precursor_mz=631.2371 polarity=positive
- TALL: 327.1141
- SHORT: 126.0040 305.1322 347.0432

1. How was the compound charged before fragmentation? [2M+Na]+
2. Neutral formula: C16H20N2O2S
3. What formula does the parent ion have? C32H40N4NaO4S2+
4. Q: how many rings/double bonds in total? 8
5. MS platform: Bruker timsTOF Pro 2
6. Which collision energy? stepped 20/40/60 eV
7. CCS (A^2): 237.6
